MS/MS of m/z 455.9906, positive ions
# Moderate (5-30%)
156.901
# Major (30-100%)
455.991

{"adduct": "[M+H]+", "formula": "C16H11Cl3F3N3O3", "fragments": "156.901 C3Cl3O+", "class": "Organoheterocyclic compounds > Azoles > Pyrazoles", "groups": "ester; amide; benzene ring; pyrazole; trifluoromethyl", "smiles": "n1cc(C(=O)OCC)c(C(F)(F)F)n1-c1ccc(NC(=O)C(Cl)=C(Cl)Cl)cc1", "name": "Pyr3", "instrument": "Orbitrap ID-X", "collision_energy": "20% (normalized)"}
